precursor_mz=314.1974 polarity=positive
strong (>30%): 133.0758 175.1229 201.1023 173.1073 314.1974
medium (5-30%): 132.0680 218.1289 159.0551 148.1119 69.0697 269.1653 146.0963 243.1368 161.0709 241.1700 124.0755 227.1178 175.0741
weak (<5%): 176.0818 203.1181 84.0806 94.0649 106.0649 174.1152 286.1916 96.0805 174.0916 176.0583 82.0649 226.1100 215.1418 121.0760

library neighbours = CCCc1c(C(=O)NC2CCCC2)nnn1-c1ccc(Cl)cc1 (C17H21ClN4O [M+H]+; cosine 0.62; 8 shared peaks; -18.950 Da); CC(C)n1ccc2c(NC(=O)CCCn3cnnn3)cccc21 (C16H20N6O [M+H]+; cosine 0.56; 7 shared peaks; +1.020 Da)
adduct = [M+H]+
candidate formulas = C13H28FNO6 (+0.2 ppm), C17H23N5O (-0.4 ppm), C17H31NS2 (+1.1 ppm), C14H24FN5O2 (-4.1 ppm), C14H29F2NO2S (+4.5 ppm); 9 CHNOPSFCl formulas within 5 ppm
formula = C17H23N5O
fragments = 94.0649 C6H8N+; 84.0806 C5H10N+; 69.0697 C5H9+
smiles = CC(C)c1ccc(-n2nnc(C(=O)NC3CCCC3)c2N)cc1
name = 5-amino-N-cyclopentyl-1-(4-isopropylphenyl)-1H-1,2,3-triazole-4-carboxamide
instrument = Orbitrap ID-X
collision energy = NCE 30%
